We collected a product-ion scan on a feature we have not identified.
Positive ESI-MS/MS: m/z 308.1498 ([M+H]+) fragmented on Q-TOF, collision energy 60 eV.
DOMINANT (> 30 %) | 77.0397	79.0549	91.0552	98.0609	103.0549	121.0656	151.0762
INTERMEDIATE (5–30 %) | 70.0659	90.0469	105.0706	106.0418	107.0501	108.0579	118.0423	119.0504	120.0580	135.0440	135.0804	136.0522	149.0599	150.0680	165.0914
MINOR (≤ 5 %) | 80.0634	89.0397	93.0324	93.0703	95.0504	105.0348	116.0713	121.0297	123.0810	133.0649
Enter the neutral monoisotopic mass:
307.1420
Which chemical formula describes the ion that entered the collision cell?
C16H22NO5+
Main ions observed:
151.0762 C9H11O2+, 121.0656 C8H9O+, 103.0549 C8H7+, 91.0552 C7H7+, 77.0397 C6H5+
Which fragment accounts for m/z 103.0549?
C8H7+
Determine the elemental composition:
C16H21NO5
Structure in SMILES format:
c1c(CCC(=O)N2CCC(C(=O)O)C2)cc(OC)cc1OC
